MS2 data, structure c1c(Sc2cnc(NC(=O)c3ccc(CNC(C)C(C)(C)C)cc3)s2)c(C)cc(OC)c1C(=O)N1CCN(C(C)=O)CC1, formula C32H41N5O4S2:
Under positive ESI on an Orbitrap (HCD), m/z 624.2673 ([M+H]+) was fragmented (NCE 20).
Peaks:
624.267: 0.55 "C32H42N5O4S2+"
523.147: 0.04 "C26H27N4O4S2+"
496.174: 0.05
415.080: 0.10
412.078: 0.12 "C20H18N3O3S2+"
397.068: 0.15
369.072: 0.08 "C19H17N2O2S2+"
239.107: 0.14
218.155: 1.00 "C14H20NO+"
134.060: 0.06 "C8H8NO+"
113.071: 0.04 "C5H9N2O+"
